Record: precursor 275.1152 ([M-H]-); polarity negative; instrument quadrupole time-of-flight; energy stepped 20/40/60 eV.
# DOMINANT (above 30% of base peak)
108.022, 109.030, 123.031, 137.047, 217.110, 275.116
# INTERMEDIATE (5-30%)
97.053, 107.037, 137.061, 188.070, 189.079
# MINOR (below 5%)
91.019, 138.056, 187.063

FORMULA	C13H16N4O3
SMILES	CCOc1ccccc1OCC(=O)Nc1n[nH]c(C)n1
